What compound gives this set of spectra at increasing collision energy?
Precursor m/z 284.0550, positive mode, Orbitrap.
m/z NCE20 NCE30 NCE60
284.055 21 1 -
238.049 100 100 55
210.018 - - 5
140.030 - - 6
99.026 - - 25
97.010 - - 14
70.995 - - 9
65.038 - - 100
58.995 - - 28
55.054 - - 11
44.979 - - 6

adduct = [M+H]+
fragments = 238.049 C12H10F2NS+; 55.054 C4H7+
formula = C13H11F2NO2S
smiles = CC(C)(C(=O)O)c1csc(-c2c(F)cccc2F)n1
